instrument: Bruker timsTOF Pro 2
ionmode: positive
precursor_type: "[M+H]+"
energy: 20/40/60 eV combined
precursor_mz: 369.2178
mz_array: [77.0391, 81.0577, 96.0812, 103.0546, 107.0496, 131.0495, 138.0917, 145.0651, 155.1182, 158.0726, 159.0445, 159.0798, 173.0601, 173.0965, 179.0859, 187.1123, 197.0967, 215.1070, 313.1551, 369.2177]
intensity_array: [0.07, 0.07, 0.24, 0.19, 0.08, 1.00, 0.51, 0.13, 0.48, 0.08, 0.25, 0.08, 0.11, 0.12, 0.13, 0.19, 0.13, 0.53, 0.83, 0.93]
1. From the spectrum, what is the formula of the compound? C22H28N2O3
2. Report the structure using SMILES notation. c1(C(C)CNC(=O)C2CC23CC(C)(C)Oc2ccccc23)c(C)noc1C
